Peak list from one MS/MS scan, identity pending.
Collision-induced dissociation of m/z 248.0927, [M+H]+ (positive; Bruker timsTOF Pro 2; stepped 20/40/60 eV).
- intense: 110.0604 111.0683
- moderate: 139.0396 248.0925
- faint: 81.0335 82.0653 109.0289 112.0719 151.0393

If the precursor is [M+H]+, then M = 248.0927 - 1.0073 = 247.0854 Da.
Searched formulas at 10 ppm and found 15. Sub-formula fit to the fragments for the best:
C10H14FNO5 -0.7 ppm, 98%
C13H13NO4 +3.9 ppm, 99%
C8H14ClN5O2 +7.4 ppm, 98%
Fragment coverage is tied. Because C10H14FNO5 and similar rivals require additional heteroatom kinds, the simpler C13H13NO4 is chosen (+3.9 ppm; RDBE 8).
Main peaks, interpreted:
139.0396 C7H7O3+, loss of C6H7NO
111.0683 C6H9NO+, loss of C7H5O3
110.0604 C6H8NO+, loss of C7H6O3
109.0289 C6H5O2+, loss of C7H9NO2
Name: 2-[(1,3-dioxaindan-5-yloxy)methyl]-4,5-dimethyl-1,3-oxazole; Formula: C13H13NO4; SMILES: Cc1nc(COc2ccc3c(c2)OCO3)oc1C
